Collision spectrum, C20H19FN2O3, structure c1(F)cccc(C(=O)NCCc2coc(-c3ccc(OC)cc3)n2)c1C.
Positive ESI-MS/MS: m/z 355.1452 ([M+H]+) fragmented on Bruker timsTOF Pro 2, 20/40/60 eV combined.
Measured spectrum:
# INTENSE [30-100%]
109.045 [C7H6F+]; 134.060 [C8H8NO+]; 137.040 [C8H6FO+]; 202.087; 355.146 [C20H20FN2O3+]
# MODERATE [5-30%]
83.029; 174.092 [C11H12NO+]
# FAINT [0-5%]
69.034; 121.065 [C8H9O+]; 135.044; 147.081 [C10H11O+]
CCS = 184.8
